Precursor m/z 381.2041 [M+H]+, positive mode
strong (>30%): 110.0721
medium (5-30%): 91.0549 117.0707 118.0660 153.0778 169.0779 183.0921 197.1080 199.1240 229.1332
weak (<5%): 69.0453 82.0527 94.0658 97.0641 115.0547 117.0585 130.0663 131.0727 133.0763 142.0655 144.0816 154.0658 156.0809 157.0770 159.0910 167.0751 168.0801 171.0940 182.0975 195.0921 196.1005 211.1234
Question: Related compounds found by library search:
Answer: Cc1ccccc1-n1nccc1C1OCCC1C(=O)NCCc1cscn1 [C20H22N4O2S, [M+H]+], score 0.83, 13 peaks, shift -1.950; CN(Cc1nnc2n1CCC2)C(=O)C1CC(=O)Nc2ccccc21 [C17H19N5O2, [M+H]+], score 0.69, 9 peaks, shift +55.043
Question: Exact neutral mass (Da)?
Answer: 380.1961
Question: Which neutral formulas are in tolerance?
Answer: C17H33O7P (+1.1 ppm), C20H24N6O2 (+2.0 ppm), C12H25F5N6O2 (+2.4 ppm), C12H28F4N6OS (-3.5 ppm), C12H28N8O4S (+3.7 ppm); 62 CHNOPSFCl formulas within 10 ppm
Question: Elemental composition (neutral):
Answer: C20H24N6O2
Question: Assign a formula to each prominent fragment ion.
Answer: 197.1080 C13H13N2+; 183.0921 C12H11N2+; 169.0779 C11H9N2+; 153.0778 C6H9N4O+; 110.0721 C5H8N3+
Question: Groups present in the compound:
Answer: amide; benzene ring; pyrazole
Question: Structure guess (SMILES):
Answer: Cc1nc(CCNC(=O)C2CCOC2c2ccnn2-c2ccccc2C)n[nH]1
Question: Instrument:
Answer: Bruker timsTOF Pro 2
Question: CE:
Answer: 60 eV
Question: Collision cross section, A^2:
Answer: 187.9
